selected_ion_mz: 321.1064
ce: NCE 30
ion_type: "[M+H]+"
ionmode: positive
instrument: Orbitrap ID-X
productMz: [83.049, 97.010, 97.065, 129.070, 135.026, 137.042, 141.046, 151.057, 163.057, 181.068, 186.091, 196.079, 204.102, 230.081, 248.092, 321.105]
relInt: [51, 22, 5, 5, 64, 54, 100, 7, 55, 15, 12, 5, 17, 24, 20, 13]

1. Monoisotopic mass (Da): 320.0995
2. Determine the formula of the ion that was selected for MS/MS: C16H18FN2O2S+
3. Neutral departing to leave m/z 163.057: C6H7FN2O2
4. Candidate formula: C16H17FN2O2S
5. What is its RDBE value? 9
6. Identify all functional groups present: amide; pyridine; thiophene; aryl fluoride
7. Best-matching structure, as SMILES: O=C(NC(c1cccs1)C1CCOCC1)c1cncc(F)c1
